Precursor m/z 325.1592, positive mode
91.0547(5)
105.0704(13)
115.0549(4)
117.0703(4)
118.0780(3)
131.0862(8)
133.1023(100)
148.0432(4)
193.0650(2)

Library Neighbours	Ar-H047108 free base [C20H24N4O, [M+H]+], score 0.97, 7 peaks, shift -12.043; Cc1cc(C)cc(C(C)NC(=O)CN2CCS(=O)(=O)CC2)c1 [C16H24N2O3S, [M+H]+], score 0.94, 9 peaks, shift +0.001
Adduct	[M+H]+
Neutral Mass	324.1508
Formula	C16H24N2O3S
Groups	amide; sulfone; tertiary amine; benzene ring
Smiles	Cc1ccc(C(C)NC(=O)CN2CCS(=O)(=O)CC2)cc1C
Instrument	Bruker timsTOF Pro 2
Collision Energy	stepped 20/40/60 eV
